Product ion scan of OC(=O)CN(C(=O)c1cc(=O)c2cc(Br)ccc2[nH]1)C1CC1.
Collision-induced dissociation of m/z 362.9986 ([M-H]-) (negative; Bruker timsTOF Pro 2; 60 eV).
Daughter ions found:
78.919 ... 999
142.032 ... 26
192.954 ... 59
220.948 ... 60
221.956 ... 256
CCS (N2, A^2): 172.1
